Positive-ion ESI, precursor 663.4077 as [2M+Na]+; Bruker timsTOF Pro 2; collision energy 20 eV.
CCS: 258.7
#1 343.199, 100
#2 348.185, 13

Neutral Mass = 320.2100
Formula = C18H28N2O3
